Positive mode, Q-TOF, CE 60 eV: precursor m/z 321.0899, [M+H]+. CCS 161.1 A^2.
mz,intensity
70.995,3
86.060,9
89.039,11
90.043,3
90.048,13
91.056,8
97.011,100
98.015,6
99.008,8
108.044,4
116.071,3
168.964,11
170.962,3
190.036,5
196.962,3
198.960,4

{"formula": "C15H16N2O4S", "smiles": "c1ccsc1Cn1cccc1C(=O)N1CCOC(C(=O)O)C1"}
